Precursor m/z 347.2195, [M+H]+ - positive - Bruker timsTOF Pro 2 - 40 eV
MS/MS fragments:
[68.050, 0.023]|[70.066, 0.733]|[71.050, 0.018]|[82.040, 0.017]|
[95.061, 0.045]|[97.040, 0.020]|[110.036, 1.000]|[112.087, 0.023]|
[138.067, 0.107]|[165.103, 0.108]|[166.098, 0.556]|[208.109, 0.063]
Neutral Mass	346.2117
Precursor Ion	C17H27N6O2+
Fragments	166.098 C8H12N3O+, 110.036 C4H4N3O+, 70.066 C4H8N+
Diagnostic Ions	70.066 = pyrrolinium (proline/pyrrolidine immonium)
Formula	C17H26N6O2
Rdbe	8
Groups	urea, pyrrolidine, pyrazole
Smiles	C(=O)(Nc1cnn(CC(C)C)c1)N1CCCC1c1noc(C(C)C)n1
